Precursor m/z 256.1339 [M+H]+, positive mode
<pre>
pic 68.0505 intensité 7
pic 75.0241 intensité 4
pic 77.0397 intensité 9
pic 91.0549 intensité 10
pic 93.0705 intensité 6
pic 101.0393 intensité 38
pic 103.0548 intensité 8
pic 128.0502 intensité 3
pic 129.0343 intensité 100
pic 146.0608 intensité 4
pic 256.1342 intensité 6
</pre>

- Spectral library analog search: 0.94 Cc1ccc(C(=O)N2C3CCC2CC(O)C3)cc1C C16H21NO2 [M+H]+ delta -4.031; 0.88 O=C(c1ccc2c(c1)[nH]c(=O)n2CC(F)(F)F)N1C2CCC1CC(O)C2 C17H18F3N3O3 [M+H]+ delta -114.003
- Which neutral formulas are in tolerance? C8H19ClFN5O (+1.6 ppm), C7H19FN5O2P (+2.3 ppm), C16H17NO2 (+2.7 ppm); 15 CHNOPSFCl formulas within 10 ppm
- Which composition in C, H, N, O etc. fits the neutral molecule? C16H17NO2
- What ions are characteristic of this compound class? 77.0397 = phenyl
- Elucidated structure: C#Cc1ccc(C(=O)N2C3CCC2CC(O)C3)cc1
- Name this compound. 8-(4-ethynylbenzoyl)-8-azabicyclo[3.2.1]octan-3-ol
- MS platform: Bruker timsTOF Pro 2
- CE: 40 eV
- CCS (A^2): 160.6
